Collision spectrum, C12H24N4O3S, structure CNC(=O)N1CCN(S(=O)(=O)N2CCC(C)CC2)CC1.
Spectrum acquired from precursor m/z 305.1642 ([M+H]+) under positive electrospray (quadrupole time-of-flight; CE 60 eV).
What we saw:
68.0492:12 83.0604:47 84.0685:13 84.0820:5 85.0763:100 98.0970:23 100.1127:82 149.0396:13
